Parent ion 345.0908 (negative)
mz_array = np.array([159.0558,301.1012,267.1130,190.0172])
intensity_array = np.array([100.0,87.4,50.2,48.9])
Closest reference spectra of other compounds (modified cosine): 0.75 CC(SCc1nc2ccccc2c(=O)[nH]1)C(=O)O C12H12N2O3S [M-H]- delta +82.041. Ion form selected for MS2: [M-H]-. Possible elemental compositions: C13H22F3O3PS (+0.4 ppm), C18H11FN6O (+0.7 ppm), C17H18N2O4S (-1.9 ppm), C10H15FN8O3S (+2.6 ppm), C17H15F5O2 (-3.3 ppm); 48 CHNOPSFCl formulas within 5 ppm. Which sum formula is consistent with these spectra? C17H18N2O4S. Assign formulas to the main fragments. 301.1012 C16H17N2O2S-. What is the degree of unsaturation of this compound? 10. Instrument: Orbitrap ID-X. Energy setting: NCE 30%.
